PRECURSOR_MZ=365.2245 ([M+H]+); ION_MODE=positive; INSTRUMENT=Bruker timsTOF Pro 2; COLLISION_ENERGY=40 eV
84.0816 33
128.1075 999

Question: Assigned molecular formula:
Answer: C20H29FN2O3
Question: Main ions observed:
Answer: 128.1075 C7H14NO+; 84.0816 C5H10N+
Question: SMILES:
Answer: COc1cccc(C2CCN(C(=O)C(C)(C)N3CCOCC3)CC2)c1F
